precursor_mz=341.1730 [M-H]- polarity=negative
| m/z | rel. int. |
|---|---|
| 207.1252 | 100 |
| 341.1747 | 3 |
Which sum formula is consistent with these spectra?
C17H22N6O2
Annotated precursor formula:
C17H21N6O2-
Groups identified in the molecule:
urea; pyridine; piperidine
Structure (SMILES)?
O=C(NCc1ccncc1)N1CCC(n2nc(C3CC3)[nH]c2=O)CC1
MS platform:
Orbitrap ID-X
Energy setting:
NCE 15
